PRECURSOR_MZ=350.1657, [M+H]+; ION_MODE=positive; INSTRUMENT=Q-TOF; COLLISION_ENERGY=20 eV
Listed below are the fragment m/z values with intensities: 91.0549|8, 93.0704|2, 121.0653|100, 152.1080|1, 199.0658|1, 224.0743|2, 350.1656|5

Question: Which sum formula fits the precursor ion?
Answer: C16H24N5O2S+
Question: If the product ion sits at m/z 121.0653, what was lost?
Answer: C8H15N5OS
Question: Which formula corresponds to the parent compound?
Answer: C16H23N5O2S
Question: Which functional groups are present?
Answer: amide; methoxy; thioether; benzene ring
Question: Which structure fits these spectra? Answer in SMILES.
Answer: c1cccc(CN(C)C(=O)CSc2nnnn2CC(C)C)c1OC
Question: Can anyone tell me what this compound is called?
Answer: N-[(2-methoxyphenyl)methyl]-N-methyl-2-{[1-(2-methylpropyl)-1H-1,2,3,4-tetrazol-5-yl]sulfanyl}acetamide
